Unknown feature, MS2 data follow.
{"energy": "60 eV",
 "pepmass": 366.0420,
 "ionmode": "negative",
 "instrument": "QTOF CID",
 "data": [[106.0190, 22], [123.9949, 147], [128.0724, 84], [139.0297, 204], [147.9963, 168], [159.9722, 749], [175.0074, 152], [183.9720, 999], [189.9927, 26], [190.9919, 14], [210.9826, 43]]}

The [M-H]- assignment implies a neutral mass of 366.0420 + 1.0073 = 367.0493 Da.
My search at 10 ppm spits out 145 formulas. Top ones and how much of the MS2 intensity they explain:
C10H12F2N5O6P -0.1 ppm, 100%
C12H18NO8PS +0.6 ppm, 100%
C16H15Cl2N3O3 +0.6 ppm, 100%
C15H15ClN3O4P +1.1 ppm, 100%
Result: C16H15Cl2N3O3 (+0.6 ppm, RDBE 10). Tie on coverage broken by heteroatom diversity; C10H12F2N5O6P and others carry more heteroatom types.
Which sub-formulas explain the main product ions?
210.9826 C9H5Cl2N2-, loss of C7H9NO3
175.0074 C9H4ClN2-, loss of C7H10ClNO3
139.0297 C9H3N2-, loss of C7H11Cl2NO3
128.0724 C6H10NO2-, loss of C10H4Cl2N2O
We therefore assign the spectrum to O=C(O)C1CCCN(C(=O)c2cnn(-c3ccc(Cl)cc3Cl)c2)C1, a compound of formula C16H15Cl2N3O3.
